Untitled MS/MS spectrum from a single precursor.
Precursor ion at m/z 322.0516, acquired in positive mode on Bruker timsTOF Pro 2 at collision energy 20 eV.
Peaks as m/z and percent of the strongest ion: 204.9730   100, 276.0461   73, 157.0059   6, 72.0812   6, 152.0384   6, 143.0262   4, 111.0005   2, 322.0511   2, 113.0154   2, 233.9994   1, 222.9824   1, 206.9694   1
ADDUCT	[M+H]+
NEUTRAL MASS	321.0438
FORMULA	C12H16ClNO5S
GROUPS	carboxylic acid, methoxy, sulfonamide, benzene ring, aryl chloride
SMILES	CCCN(CC(=O)O)S(=O)(=O)c1ccc(Cl)cc1OC
NAME	2-(N-propyl-4-chloro-2-methoxybenzenesulfonamido)acetic acid
